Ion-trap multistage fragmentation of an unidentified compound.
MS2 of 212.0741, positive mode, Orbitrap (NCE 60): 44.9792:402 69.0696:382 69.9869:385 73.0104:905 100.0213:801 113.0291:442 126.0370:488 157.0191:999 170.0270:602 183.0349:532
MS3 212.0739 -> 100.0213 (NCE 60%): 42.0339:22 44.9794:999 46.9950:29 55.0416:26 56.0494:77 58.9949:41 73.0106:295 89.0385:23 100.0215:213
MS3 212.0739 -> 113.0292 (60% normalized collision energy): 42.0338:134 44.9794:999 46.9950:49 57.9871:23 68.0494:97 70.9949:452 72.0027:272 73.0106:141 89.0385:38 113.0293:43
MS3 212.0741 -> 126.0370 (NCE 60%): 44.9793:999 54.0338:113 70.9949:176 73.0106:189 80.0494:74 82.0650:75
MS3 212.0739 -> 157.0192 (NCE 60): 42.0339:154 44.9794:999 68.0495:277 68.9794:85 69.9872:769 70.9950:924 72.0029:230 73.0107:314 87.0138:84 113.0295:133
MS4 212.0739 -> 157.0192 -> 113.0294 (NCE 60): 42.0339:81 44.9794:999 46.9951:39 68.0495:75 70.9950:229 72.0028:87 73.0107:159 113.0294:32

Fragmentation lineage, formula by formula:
C10H14NO2S+ -(C6H8O2)-> C4H6NS+
C10H14NO2S+ -(C5H7O2)-> C5H7NS+
C10H14NO2S+ -(C4H6O2)-> C6H8NS+
C10H14NO2S+ -(C4H7)-> C6H7NO2S+ -(CO2)-> C5H7NS+
- Adduct: [M+H]+
- Composition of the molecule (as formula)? C10H13NO2S
- SMILES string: C1CCC(c2nc(C)c(C(=O)O)s2)C1
- State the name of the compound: 2-cyclopentyl-4-methyl-1,3-thiazole-5-carboxylic acid
